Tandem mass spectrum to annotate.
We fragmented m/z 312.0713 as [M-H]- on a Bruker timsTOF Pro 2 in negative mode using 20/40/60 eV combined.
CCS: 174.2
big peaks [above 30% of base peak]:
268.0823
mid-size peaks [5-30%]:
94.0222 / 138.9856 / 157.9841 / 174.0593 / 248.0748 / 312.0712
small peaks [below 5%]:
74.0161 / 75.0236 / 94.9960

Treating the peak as [M-H]- leaves a neutral of 312.0713 + 1.0073 = 313.0786 Da.
formula_candidates=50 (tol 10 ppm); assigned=C14H16FNO4S; error=+0.5 ppm; rdbe=7
Fragment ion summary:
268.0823 C13H15FNO2S-, loss of carbon dioxide (CO2)
248.0748 C13H14NO2S-, loss of CHFO2
174.0593 C7H12NO2S-, loss of C7H3FO2
157.9841 C6H3FO2S-, loss of C8H12NO2
138.9856 C6H3O2S-, loss of C8H12FNO2
94.0222 C6H3F-, loss of C8H12NO4S
Substructure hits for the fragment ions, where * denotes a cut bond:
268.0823 *c1ccc(S(=O)(=O)N2CC3CCCC3C2)c(F)c1
248.0748 *c1ccc(S(=O)(=O)N2CC3CCCC3C2)c(*)c1
174.0593 *S(=O)(=O)N1CC2CCCC2C1
157.9841 *c1ccc(S(*)(=O)=O)c(F)c1
Verdict: O=C(O)c1ccc(S(=O)(=O)N2CC3CCCC3C2)c(F)c1 (formula C14H16FNO4S).
